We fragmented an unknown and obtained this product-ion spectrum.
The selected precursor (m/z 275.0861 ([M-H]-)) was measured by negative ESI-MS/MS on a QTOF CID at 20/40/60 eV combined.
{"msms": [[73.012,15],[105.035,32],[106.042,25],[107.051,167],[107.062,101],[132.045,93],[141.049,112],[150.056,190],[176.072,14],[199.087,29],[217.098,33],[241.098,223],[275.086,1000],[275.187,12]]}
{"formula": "C14H16N2O2S", "smiles": "Cc1ccc(O)c(C(=O)NC(C)c2csc(C)n2)c1"}
